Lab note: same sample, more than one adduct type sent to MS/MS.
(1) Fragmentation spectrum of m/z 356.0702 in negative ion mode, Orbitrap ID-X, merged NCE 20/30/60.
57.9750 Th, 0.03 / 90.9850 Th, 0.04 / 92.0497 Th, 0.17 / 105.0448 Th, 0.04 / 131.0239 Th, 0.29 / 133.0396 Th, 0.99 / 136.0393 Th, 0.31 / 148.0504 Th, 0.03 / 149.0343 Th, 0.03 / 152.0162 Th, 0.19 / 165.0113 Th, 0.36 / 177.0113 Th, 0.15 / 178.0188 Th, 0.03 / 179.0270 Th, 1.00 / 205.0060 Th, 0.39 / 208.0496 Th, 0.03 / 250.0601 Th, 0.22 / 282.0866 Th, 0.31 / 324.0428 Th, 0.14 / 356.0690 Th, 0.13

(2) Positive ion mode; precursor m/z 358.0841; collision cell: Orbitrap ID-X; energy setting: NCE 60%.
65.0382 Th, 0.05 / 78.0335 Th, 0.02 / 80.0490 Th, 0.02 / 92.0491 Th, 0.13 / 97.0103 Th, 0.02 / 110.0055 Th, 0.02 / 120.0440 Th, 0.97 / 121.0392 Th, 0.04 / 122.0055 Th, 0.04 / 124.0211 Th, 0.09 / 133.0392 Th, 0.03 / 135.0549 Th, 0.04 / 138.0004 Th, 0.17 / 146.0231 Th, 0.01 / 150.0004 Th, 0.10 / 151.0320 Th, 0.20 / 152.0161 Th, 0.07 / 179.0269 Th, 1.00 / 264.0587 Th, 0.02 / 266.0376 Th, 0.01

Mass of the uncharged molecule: 357.0775 from 356.0702 as [M-H]-, 357.0768 from 358.0841 as [M+H]+.
{"formula": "C17H15N3O4S", "fragments": "from the [M-H]- precursor, 205.0060 C9H5N2O2S-, 179.0270 C8H7N2OS-, 165.0113 C7H5N2OS-, 136.0393 C7H6NO2-, 133.0396 C7H5N2O-", "smiles": "COC(=O)c1ccccc1NC(=O)CSc1[nH]c(=O)cc(C)c1C#N"}
